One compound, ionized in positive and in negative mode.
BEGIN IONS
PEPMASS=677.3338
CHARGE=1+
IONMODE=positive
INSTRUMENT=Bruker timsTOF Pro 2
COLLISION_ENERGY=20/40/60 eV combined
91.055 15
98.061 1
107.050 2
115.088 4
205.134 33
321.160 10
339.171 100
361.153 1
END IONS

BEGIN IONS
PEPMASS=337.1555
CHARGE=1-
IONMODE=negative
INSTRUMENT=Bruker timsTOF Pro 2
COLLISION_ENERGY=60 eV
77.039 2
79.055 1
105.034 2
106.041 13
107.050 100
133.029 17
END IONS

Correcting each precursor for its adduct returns 338.1633 from 677.3338 as [2M+H]+; 338.1628 from 337.1555 as [M-H]-.
formula: C20H22N2O3
fragments: from the [2M+H]+ precursor, 339.171 C20H23N2O3+; 321.160 C20H21N2O2+; 205.134 C12H17N2O+; 115.088 C5H11N2O+; 91.055 C7H7+
smiles: O=C(Cc1ccccc1O)NCC1CC(=O)N(Cc2ccccc2)C1
